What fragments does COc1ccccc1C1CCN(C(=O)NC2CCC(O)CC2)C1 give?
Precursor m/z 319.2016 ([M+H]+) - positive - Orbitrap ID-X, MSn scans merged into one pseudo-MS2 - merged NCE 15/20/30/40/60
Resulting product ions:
peak_mz & INTENSITY [%] & Annotation \\
178.1226 & 100 & C11H16NO+ \\
319.2021 & 47 & C18H27N2O3+ \\
161.0960 & 18 & C11H13O+ \\
91.0541 & 8 & C7H7+ \\
81.0695 & 7 & C6H9+ \\
121.0646 & 5 & C8H9O+ \\
